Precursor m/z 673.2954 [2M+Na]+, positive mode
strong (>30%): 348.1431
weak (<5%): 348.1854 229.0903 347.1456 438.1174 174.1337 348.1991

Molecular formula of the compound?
C17H19N5O2
Label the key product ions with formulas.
348.1431 C17H19N5NaO2+
Annotated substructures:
amide, benzene ring, imidazole, pyrazole
Translate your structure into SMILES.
O=C(NCc1cc[nH]n1)c1ccc2c(c1)[nH]c(=O)n2C1CCCC1
Putative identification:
1-cyclopentyl-2-oxo-N-[(1H-pyrazol-3-yl)methyl]-2,3-dihydro-1H-1,3-benzodiazole-5-carboxamide
Instrument:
Bruker timsTOF Pro 2
Collision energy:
stepped 20/40/60 eV
Collision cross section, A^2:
261.4
